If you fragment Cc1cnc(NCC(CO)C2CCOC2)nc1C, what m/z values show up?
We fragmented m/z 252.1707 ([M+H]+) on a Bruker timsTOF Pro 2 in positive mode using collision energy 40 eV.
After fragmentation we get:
strong (over 30%): [136.088 [C7H10N3+]]
medium (5 to 30%): [124.088 [C6H10N3+] 107.061 [C6H7N2+] 252.171 [C13H22N3O2+] 188.119 [C11H14N3+] 162.104 [C9H12N3+] 174.103 [C10H12N3+]]
weak (up to 5%): [234.161 [C13H20N3O+]]
